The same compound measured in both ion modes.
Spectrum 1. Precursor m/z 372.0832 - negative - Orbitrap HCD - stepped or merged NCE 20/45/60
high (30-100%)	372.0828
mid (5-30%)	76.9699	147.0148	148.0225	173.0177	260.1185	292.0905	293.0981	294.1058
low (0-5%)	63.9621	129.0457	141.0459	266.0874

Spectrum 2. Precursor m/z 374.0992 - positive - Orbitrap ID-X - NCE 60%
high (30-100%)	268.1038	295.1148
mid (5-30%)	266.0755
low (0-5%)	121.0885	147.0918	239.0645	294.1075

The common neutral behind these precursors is 373.0905 from 372.0832 as [M-H]-, 373.0919 from 374.0992 as [M+H]+.
Candidate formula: C18H19N3O2S2
Dominant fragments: from the [M+H]+ precursor, 295.1148 C17H17N3S+, 266.0755 C15H12N3S+
Tentative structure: CCCc1cc(-c2nc(-c3ccc(NS(C)(=O)=O)cc3)cs2)ccn1
